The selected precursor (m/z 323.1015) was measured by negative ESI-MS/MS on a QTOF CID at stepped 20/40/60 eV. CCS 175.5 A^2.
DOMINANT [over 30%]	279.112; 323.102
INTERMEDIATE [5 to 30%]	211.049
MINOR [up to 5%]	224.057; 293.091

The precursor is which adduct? [M-H]-
What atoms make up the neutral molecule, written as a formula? C16H15F3N2O2
Precursor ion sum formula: C16H14F3N2O2-
What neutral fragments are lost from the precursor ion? CO2 (carbon dioxide) to 279.112
Molecular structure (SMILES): CC1(C(=O)O)CCN(c2ccnc3cc(C(F)(F)F)ccc23)C1
